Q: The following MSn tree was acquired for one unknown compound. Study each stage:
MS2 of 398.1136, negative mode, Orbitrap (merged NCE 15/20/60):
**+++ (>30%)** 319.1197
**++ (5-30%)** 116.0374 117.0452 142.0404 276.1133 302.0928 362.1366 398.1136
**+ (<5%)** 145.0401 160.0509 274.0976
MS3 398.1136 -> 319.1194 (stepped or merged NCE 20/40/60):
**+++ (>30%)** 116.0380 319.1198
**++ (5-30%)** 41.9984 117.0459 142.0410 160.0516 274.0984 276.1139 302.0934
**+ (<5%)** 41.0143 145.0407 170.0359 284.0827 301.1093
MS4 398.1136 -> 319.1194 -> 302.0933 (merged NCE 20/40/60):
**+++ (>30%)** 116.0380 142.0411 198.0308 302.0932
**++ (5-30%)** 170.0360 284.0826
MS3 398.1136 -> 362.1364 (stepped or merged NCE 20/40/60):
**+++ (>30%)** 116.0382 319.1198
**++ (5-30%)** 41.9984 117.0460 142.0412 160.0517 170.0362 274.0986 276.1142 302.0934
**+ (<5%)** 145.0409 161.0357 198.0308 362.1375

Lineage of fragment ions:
C18H17ClN7O2- -(ClH)-> C18H16N7O2-
{"adduct": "[M+Cl]-", "formula": "C18H17N7O2", "smiles": "c1(-n2nnnc2N)cccc(C(=O)N2Cc3ccccc3CC2C(N)=O)c1"}
